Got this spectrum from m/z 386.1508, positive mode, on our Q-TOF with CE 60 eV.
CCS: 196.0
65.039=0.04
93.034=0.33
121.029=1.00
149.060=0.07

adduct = [M+H]+
neutral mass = 385.1426
formula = C23H19N3O3
fragments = 149.060 C9H9O2+; 121.029 C7H5O2+; 93.034 C6H5O+
groups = amide, benzene ring
smiles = CCOc1ccccc1C(=O)Nc1ccccc1-c1nc2ccccc2nc1O
